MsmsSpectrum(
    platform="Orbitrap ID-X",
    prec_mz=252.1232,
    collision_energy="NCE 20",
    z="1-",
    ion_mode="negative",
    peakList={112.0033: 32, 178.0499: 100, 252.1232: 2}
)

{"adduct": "[M-H]-", "candidate_formulas": "C8H20ClN5O2 (-0.3 ppm), C7H20N5O3P (+0.4 ppm), C14H20FNS (+1.7 ppm), C13H19NO4 (-3.7 ppm); 5 CHNOPSFCl formulas within 5 ppm", "formula": "C13H19NO4", "precursor_ion": "C13H18NO4-", "groups": "carboxylic acid; carbamate", "smiles": "CC(C)(C)OC(=O)NC1C2C=CC(C2)C1C(=O)O"}
